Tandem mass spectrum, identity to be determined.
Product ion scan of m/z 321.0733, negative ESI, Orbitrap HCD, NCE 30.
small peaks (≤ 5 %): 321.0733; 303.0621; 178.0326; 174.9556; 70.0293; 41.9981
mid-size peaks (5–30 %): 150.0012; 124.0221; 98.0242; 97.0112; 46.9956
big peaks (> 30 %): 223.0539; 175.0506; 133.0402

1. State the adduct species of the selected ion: [M-H]-
2. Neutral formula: C15H18N2O2S2
3. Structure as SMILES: CSc1ncccc1C(=O)NCC(C)(O)Cc1ccsc1
